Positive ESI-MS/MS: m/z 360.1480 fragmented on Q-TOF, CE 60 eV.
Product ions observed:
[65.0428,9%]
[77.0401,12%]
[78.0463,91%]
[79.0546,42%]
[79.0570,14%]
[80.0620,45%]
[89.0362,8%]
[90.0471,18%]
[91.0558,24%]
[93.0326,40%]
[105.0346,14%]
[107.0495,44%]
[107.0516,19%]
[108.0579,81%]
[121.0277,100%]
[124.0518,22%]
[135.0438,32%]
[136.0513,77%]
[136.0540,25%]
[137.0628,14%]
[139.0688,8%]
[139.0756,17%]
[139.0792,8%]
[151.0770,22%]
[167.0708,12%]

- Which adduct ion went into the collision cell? [M+H]+
- Formula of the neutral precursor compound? C16H25NO6S
- What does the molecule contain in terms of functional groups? ester; methoxy; sulfonamide; benzene ring
- Deduced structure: CCCC(C)(NS(=O)(=O)c1cc(OC)c(OC)cc1C)C(=O)OC
